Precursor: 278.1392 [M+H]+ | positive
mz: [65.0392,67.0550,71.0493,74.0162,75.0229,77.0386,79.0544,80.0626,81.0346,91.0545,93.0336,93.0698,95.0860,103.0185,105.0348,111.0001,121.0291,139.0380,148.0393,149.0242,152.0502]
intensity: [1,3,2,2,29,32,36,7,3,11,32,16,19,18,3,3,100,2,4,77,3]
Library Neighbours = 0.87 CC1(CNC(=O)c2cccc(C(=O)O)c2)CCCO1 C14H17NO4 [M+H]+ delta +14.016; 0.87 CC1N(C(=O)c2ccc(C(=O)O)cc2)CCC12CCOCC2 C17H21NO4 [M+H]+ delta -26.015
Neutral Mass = 277.1314
Candidate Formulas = C15H19NO4 (+1.9 ppm), C13H21F2NOS (+2.6 ppm), C16H15N5 (-3.0 ppm), C16H20FNS (+6.8 ppm), C13H16FN5O (-7.1 ppm); 15 CHNOPSFCl formulas within 10 ppm
Formula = C15H19NO4
Diagnostic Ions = 77.0386 = phenyl
Smiles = CCC1CC(NC(=O)c2ccc(C(=O)O)cc2)CCO1
Instrument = Bruker timsTOF Pro 2
Collision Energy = 60 eV
Ccs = 167.6
